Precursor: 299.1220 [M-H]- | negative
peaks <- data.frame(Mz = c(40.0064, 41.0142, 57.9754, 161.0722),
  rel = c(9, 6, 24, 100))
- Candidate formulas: C7H18F2N8OS (+0.1 ppm), C17H20N2OS (-1.2 ppm), C11H19F3N2O4 (-1.4 ppm), C9H22ClFN6S (-2.1 ppm), C12H23F2O4P (-3.1 ppm); 16 CHNOPSFCl formulas within 5 ppm
- State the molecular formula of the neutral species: C17H20N2OS
- formula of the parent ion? C17H19N2OS-
- Assign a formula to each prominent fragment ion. 57.9754 CNS-
- Tentative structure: COc1ccccc1CNC(=S)NCCc1ccccc1
- Any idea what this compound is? Thiourea, 1-(2-methoxybenzyl)-3-phenethyl-
- Which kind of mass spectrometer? Orbitrap ID-X
- CE: NCE 60
